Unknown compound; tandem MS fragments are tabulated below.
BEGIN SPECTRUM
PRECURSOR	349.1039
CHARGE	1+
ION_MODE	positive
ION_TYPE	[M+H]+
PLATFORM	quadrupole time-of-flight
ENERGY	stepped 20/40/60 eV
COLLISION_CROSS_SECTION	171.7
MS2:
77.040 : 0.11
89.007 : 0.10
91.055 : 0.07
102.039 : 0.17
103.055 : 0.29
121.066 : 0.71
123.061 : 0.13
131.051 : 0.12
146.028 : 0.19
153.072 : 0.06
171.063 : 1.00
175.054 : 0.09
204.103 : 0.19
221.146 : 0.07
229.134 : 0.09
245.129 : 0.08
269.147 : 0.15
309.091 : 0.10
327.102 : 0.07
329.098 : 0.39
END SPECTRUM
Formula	C14H18F2N2O4S
Groups	amide, sulfonamide, benzene ring
Smiles	CN1CCC(C(=O)NCCc2ccc(OC(F)F)cc2)S1(=O)=O
